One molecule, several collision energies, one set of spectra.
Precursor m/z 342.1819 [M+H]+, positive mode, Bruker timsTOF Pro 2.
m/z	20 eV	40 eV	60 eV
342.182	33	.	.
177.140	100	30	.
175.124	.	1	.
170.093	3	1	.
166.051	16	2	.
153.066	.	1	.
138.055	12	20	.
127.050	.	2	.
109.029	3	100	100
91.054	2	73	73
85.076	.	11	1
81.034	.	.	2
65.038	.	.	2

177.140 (C11H17N2+) is most intense at low collision energy but is overtaken by 109.029 (C6H5O2+) at high collision energy.
Fragment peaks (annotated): 177.140 C11H17N2+, 166.051 C8H8NO3+, 138.055 C7H8NO2+, 109.029 C6H5O2+, 91.054 C7H7+, 85.076 C4H9N2+. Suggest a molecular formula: C19H23N3O3. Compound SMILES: Cc1ccoc1C(=O)NCC(=O)N1CCN(Cc2ccccc2)CC1. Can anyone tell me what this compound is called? N-[2-(4-benzylpiperazin-1-yl)-2-oxoethyl]-3-methylfuran-2-carboxamide.
